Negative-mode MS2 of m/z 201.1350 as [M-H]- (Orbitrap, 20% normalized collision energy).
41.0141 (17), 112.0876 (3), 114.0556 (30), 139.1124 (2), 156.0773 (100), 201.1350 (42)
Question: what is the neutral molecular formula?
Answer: C8H18N4O2
Question: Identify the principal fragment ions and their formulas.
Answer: 156.0773 C6H10N3O2-; 114.0556 C5H8NO2-; 112.0876 C5H10N3-; 41.0141 CHN2-
Question: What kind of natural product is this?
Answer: Amino acids and Peptides > Small peptides
Question: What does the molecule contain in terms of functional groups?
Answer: carboxylic acid; primary amine; guanidine
Question: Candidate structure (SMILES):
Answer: CN(C)C(N)=NCCCC(N)C(=O)O
Question: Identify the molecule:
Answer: (2S)-2-amino-5-[(N,N-dimethylcarbamimidoyl)amino]pentanoic acid
